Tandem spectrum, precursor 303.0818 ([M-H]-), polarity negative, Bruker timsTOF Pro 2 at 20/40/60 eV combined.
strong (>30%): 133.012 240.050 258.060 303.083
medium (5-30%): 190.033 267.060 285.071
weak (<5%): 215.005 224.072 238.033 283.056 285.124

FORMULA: C15H16N2O3S
SMILES: C1(O)(C(N)=O)CCCN(C(=O)c2cccc3ccsc23)C1
